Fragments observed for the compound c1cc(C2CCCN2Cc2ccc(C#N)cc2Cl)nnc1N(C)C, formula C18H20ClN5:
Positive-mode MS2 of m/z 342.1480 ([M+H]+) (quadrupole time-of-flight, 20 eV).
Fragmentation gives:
124.087:15[C6H10N3+] 150.103:5[C8H12N3+] 164.119:67[C9H14N3+] 176.119:36[C10H14N3+] 179.037:4[C9H8ClN2+] 219.069:18[C12H12ClN2+] 342.149:100[C18H21ClN5+]
